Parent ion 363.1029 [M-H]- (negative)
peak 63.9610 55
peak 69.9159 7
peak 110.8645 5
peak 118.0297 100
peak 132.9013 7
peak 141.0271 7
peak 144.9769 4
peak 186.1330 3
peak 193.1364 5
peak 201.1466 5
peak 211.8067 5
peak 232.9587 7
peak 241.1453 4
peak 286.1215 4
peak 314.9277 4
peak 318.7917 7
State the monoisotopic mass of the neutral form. 364.1093. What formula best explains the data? C17H20N2O5S. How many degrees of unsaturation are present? 9. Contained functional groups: amide; methoxy; sulfonamide; benzene ring; furan. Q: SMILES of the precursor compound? CNS(=O)(=O)c1cc(C(=O)N(Cc2ccccc2OC)C2CC2)co1. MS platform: Bruker timsTOF Pro 2. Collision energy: 60 eV. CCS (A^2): 188.9.
